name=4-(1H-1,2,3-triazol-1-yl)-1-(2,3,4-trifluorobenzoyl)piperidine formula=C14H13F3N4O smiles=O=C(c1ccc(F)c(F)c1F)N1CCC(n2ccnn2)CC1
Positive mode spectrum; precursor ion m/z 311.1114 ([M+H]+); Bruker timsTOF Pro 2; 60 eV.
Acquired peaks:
- above 30% of base peak: 159.006 [C7H2F3O+]	131.011 [C6H2F3+]
- 5-30%: 159.018	81.014
- below 5%: 70.040 [C2H4N3+]
Ion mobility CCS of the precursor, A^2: 173.2
